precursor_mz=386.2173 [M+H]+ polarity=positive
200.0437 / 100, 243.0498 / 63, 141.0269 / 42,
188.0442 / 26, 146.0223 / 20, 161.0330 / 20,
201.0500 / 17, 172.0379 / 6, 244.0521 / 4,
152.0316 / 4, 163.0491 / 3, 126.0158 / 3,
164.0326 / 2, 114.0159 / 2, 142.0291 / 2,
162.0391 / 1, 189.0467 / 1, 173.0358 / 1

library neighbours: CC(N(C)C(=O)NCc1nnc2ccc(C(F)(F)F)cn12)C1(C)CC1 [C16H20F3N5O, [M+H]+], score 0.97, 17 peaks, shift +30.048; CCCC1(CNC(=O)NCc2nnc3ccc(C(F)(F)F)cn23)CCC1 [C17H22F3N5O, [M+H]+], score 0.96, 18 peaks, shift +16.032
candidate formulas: C18H26F3N5O (+2.8 ppm), C21H25F2N5 (+5.8 ppm), C14H33Cl2N7O (-6.1 ppm); 51 CHNOPSFCl formulas within 10 ppm
formula: C18H26F3N5O
fragments: 243.0498 C9H6F3N4O+; 200.0437 C8H5F3N3+; 188.0442 C7H5F3N3+
smiles: CC(C)CN(CC(C)(C)C)C(=O)NCc1nnc2ccc(C(F)(F)F)cn12
instrument: Bruker timsTOF Pro 2
collision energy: 60 eV
ccs: 191.8
